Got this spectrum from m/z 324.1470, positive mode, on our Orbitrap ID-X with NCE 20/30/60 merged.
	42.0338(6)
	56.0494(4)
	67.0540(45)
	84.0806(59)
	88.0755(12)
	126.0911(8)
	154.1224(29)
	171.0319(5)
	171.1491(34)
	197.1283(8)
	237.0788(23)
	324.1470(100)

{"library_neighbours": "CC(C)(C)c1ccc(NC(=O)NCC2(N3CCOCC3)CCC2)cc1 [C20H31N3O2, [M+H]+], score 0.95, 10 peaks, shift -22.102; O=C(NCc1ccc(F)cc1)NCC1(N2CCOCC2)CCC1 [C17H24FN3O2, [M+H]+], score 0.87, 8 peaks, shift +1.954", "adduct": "[M+H]+", "formula": "C16H22ClN3O2", "fragments": "171.1491 C9H19N2O+; 84.0806 C5H10N+; 67.0540 C5H7+", "smiles": "O=C(NCC1(N2CCOCC2)CCC1)Nc1ccccc1Cl"}
